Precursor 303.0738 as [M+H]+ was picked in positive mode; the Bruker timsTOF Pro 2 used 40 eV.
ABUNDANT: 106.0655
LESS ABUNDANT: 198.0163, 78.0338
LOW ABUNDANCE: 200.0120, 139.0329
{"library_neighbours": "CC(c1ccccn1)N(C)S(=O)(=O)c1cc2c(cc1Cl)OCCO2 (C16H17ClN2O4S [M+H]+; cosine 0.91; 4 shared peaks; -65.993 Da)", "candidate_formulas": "C16H9F3N2O (-0.6 ppm), C14H14N4S2 (+1.8 ppm), C9H15FO10 (+5.3 ppm); 64 CHNOPSFCl formulas within 10 ppm", "formula": "C14H14N4S2", "fragments": "198.0163 C7H8N3S2+, 106.0655 C7H8N+, 78.0338 C5H4N+", "smiles": "Cn1c(SCCc2ccccn2)nnc1-c1cccs1", "name": "2-(2-{[4-methyl-5-(thiophen-2-yl)-4H-1,2,4-triazol-3-yl]sulfanyl}ethyl)pyridine"}
